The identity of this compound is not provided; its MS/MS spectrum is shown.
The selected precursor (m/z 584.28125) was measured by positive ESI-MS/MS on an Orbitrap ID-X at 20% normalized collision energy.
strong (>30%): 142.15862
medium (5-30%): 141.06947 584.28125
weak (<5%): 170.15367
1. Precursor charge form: [M+H]+
2. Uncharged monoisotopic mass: 583.2732
3. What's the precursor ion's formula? C33H44Cl2N3O2+
4. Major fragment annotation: 142.15862 C9H20N+; 141.06947 C11H9+
5. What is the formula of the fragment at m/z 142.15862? C9H20N+
6. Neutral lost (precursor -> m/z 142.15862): C24H24Cl2N2O2
7. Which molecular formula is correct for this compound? C33H43Cl2N3O2
8. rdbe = 13
9. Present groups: amide; tertiary amine; benzene ring; piperazine; aryl chloride
10. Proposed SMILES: CC(C)CN(CC(=O)N1CCN(CC(OCc2ccc3ccccc3c2)c2ccc(Cl)cc2Cl)CC1)CC(C)C
